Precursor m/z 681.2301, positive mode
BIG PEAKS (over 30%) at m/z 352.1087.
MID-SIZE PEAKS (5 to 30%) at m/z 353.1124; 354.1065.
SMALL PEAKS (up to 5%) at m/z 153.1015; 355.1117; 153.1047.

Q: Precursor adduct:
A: [2M+Na]+
Q: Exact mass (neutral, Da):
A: 329.1198
Q: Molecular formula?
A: C17H19N3O2S
Q: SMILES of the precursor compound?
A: CC(c1cccc(S(N)(=O)=O)c1)N(C)Cc1ccccc1C#N
Q: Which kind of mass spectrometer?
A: Bruker timsTOF Pro 2
Q: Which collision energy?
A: 20 eV
Q: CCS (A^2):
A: 255.4
